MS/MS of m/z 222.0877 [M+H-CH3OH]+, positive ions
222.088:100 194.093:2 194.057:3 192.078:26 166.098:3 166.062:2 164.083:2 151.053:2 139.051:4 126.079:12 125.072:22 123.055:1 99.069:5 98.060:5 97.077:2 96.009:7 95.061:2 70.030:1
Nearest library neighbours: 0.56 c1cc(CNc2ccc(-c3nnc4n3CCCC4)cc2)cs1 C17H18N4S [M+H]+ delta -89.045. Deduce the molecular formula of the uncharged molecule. C11H15N3O4. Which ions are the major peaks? 194.057 C8H8N3O3+, 192.078 C9H10N3O2+, 139.051 C6H7N2O2+, 126.079 C6H10N2O+, 125.072 C6H9N2O+, 99.069 C5H9NO+, 98.060 C5H8NO+, 96.009 C4H2NO2+. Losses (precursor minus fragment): C2H4 (ethylene) to 194.057, CH2O (formaldehyde) to 192.078. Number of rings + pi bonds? 6. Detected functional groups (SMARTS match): amide, lactam, methoxy, piperazine. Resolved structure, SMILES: COCCN1CCN(C(=O)c2ccon2)CC1=O. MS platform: Bruker timsTOF Pro 2. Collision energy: 20/40/60 eV combined. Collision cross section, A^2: 145.6.
